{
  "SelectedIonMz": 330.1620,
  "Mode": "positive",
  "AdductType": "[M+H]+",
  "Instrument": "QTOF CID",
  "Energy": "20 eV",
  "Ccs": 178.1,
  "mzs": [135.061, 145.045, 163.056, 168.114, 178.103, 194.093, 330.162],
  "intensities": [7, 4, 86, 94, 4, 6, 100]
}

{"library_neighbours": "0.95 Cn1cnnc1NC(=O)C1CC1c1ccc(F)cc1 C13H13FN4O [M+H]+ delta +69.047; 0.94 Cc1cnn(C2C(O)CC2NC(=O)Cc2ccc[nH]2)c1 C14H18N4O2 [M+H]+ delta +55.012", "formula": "C18H20FN3O2", "precursor_ion": "C18H21FN3O2+", "fragments": "194.093 C9H12N3O2+; 178.103 C11H13FN+; 163.056 C10H8FO+; 145.045 C10H6F+; 135.061 C9H8F+", "smiles": "Cc1noc(C2CCCN(C(=O)C3CC3c3ccccc3F)C2)n1"}
